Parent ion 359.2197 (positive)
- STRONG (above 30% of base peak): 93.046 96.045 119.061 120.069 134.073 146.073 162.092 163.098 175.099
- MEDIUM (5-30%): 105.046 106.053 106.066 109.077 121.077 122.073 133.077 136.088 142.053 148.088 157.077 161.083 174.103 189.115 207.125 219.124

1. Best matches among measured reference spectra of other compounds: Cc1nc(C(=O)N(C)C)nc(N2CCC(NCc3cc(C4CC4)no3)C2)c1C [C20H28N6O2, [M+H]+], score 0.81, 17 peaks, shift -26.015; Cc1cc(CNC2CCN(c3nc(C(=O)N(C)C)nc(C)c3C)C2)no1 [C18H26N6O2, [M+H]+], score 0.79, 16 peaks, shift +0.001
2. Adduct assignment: [M+H]+
3. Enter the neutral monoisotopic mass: 358.2117
4. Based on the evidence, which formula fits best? C18H26N6O2
5. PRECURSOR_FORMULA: C18H27N6O2+
6. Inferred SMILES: Cc1cc(CNC2CCN(c3nc(C(=O)N(C)C)nc(C)c3C)C2)on1
7. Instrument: Bruker timsTOF Pro 2
8. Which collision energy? 60 eV
9. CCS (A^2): 181.0
